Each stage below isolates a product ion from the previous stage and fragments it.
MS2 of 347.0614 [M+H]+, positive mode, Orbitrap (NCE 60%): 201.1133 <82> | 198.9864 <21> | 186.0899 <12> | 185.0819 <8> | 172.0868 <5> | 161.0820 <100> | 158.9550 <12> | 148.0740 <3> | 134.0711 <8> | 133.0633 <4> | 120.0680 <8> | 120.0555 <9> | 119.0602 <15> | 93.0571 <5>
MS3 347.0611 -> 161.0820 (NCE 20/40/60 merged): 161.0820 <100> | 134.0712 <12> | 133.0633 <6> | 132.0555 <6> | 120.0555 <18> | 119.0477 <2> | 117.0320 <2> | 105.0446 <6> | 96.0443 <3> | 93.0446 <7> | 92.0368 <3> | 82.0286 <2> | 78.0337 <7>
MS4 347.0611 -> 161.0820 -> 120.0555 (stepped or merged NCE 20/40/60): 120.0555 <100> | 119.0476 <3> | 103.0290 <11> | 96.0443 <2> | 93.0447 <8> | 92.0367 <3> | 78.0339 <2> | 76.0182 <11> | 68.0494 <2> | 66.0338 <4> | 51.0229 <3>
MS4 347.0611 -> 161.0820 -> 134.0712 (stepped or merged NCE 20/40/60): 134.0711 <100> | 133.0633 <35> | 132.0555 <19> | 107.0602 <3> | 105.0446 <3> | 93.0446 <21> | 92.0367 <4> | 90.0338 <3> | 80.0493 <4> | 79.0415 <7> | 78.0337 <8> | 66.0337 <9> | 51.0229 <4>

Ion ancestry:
C14H16BrN6+ -(C6H7BrN2)-> C8H9N4+ -(C2H3N)-> C6H6N3+
C14H16BrN6+ -(C6H7BrN2)-> C8H9N4+ -(CHN)-> C7H8N3+
1. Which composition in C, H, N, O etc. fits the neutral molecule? C14H15BrN6
2. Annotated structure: Cn1c(N2CC(Cn3cc(Br)cn3)C2)nc2cccnc21
